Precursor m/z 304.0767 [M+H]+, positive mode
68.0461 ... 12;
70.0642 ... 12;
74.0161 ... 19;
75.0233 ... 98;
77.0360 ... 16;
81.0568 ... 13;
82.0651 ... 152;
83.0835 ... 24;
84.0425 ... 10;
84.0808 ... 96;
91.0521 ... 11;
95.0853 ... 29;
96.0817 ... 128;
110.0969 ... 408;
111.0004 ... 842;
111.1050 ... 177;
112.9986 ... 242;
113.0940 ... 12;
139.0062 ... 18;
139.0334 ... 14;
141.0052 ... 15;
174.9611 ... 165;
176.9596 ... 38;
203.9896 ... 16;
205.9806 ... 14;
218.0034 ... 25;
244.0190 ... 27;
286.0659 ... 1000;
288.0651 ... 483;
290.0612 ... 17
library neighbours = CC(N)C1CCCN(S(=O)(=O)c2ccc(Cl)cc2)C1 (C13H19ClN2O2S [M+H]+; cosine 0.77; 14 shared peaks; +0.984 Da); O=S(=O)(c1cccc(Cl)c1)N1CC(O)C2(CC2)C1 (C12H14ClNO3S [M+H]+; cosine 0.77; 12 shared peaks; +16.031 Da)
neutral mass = 303.0696
candidate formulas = C13H18ClNO3S (-0.6 ppm), C11H12ClF2N5O (-1.4 ppm), C10H17Cl2F2N3O (-7.4 ppm), C8H14N7O2PS (+8.9 ppm); 55 CHNOPSFCl formulas within 10 ppm
formula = C13H18ClNO3S
neutral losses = H2O (water) to 286.0659
diagnostic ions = 84.0808 = tetrahydropyridinium (piperidine type)
smiles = CC(O)C1CCCCN1S(=O)(=O)c1cccc(Cl)c1
instrument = Bruker timsTOF Pro 2
collision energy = stepped 20/40/60 eV
ccs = 160.6
